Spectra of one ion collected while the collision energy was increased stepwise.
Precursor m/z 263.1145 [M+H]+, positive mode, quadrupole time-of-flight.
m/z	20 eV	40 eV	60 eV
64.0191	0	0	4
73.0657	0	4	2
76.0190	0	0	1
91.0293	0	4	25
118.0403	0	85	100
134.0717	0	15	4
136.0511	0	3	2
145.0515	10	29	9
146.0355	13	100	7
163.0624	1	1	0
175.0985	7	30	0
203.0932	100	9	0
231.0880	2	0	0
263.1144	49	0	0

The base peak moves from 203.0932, C10H11N4O+, at the lowest energy to 118.0403, C6H4N3+, at the highest.
FORMULA: C12H14N4O3
SMILES: COC(=O)C(C)(C)NC(=O)c1ccnc2[nH]cnc12
